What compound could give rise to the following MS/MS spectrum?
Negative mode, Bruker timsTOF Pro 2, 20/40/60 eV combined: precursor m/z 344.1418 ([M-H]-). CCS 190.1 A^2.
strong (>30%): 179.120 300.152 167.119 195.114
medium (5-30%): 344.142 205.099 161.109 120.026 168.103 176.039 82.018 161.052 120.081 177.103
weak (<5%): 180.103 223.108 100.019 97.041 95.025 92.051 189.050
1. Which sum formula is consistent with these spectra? C18H20FN3O3
2. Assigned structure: O=C(O)C1CC2CCCCC2N1Cc1nc(-c2ccc(F)cc2)no1
